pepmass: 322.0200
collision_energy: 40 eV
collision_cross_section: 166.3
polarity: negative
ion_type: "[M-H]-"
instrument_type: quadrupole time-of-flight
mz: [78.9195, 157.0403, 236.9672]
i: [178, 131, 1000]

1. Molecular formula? C13H14BrN3O2
2. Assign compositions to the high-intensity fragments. 236.9672 C9H6BrN2O-; 157.0403 C9H5N2O-; 78.9195 Br-
3. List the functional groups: amide; benzene ring; pyrimidine; aryl bromide
4. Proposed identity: 2-(7-bromo-4-oxo-3,4-dihydroquinazolin-2-yl)-N-(propan-2-yl)acetamide
5. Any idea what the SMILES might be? CC(C)NC(=O)Cc1nc2cc(Br)ccc2c(=O)[nH]1
